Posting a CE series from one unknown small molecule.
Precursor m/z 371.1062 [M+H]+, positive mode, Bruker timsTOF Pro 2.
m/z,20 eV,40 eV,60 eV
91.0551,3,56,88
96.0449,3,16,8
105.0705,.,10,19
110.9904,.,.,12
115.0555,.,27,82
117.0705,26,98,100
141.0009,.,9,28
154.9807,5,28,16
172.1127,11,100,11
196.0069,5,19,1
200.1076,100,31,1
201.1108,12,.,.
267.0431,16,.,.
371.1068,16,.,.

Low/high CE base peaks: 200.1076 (C13H14NO+) / 117.0705 (C9H9+).
Fragments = 267.0431 C11H11N2O4S+, 200.1076 C13H14NO+, 196.0069 C8H6NO3S+, 172.1127 C12H14N+, 154.9807 C6H3O3S+, 141.0009 C6H5O2S+, 117.0705 C9H9+, 115.0555 C9H7+
Formula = C19H18N2O4S
Smiles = O=C(O)c1ccc(C(=O)NC2CC(=O)N(C3CC3c3ccccc3)C2)s1
